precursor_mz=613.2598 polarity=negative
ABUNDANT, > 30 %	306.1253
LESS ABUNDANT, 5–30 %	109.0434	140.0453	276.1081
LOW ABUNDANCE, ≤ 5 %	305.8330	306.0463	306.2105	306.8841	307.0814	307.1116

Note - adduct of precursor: [2M-H]-
exact_mass_neutral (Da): 307.1332
Q: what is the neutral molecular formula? C15H18FN3O3
Formula, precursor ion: C30H35F2N6O6-
Connectivity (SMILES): Cn1nc(C(=O)NC(C)(CO)Cc2ccccc2F)cc1O
Name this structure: N-{2-[(2-fluorophenyl)methyl]-1-hydroxypropan-2-yl}-5-hydroxy-1-methyl-1H-pyrazole-3-carboxamide
Instrument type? Bruker timsTOF Pro 2
Collision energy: 20/40/60 eV combined
Collision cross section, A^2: 248.3
